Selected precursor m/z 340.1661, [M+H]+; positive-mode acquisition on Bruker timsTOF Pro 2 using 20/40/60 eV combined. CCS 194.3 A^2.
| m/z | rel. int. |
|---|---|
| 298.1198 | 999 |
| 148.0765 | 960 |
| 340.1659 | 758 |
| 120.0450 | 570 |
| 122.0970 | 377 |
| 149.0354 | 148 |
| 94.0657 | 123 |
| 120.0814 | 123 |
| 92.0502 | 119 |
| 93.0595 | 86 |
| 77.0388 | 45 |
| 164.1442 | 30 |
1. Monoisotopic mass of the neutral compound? 339.1583
2. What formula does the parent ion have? C19H22N3O3+
3. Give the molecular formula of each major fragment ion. 298.1198 C16H16N3O3+; 149.0354 C7H5N2O2+; 148.0765 C9H10NO+; 122.0970 C8H12N+; 120.0814 C8H10N+; 120.0450 C7H6NO+; 94.0657 C6H8N+; 92.0502 C6H6N+
4. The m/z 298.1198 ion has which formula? C16H16N3O3+
5. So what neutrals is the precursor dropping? C3H6 (propene) to 298.1198
6. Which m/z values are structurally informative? 77.0388 = phenyl
7. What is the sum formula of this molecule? C19H21N3O3
8. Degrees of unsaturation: 11
9. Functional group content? amide, aniline nitrogen, benzene ring
10. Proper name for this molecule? 4-[ethyl(propan-2-yl)amino]-N-(2-oxo-2,3-dihydro-1,3-benzoxazol-5-yl)benzamide
11. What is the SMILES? c1cc(N(CC)C(C)C)ccc1C(=O)Nc1ccc2oc(=O)[nH]c2c1
